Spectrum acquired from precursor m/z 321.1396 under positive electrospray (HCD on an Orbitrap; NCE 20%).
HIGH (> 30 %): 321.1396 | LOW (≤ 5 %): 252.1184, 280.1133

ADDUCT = [M+H]+
CANDIDATE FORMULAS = C20H17FN2O (-0.5 ppm), C14H25ClN2O2S (-0.6 ppm), C10H15F3N8O (+0.7 ppm); 25 CHNOPSFCl formulas within 5 ppm
FORMULA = C20H17FN2O
SMILES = Cc1noc2c1N=C(c1ccc(F)cc1)CC(c1ccccc1)C2
NAME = 5-(4-fluorophenyl)-3-methyl-7-phenyl-7,8-dihydro-6H-isoxazolo[4,5-b]azepine
